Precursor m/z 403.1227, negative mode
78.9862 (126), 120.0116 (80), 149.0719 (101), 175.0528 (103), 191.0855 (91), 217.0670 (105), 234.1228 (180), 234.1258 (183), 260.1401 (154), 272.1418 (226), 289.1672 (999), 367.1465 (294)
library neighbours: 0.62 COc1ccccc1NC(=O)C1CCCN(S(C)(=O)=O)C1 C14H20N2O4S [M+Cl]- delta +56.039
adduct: [M+Cl]-
candidate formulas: C13H23ClF2N6O2 (-1.7 ppm), C16H24N4O4S (+4.0 ppm), C14H26FN2O6P (+5.6 ppm), C12H17F5N8 (+10.0 ppm); 81 CHNOPSFCl formulas within 10 ppm
formula: C16H24N4O4S
fragments: 367.1465 C16H23N4O4S-; 289.1672 C15H21N4O2-; 260.1401 C14H18N3O2-; 234.1228 C12H16N3O2-; 78.9862 CH3O2S-
smiles: CNC(=O)c1cccc(NC(=O)CN2CCCN(S(C)(=O)=O)CC2)c1
instrument: Bruker timsTOF Pro 2
collision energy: 40 eV
ccs: 191.8
